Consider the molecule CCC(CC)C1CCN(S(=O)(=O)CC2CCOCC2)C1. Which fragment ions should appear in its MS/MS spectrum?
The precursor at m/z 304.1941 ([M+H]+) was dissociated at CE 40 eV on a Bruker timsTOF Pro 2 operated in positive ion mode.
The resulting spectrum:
<peaks>
69.070,383
70.066,22
77.039,93
79.054,536
81.070,999
83.050,44
84.080,37
99.081,864
112.113,43
140.144,123
142.159,198
154.160,137
163.043,243
192.069,27
240.233,25
304.195,80
</peaks>
CCS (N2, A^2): 172.2
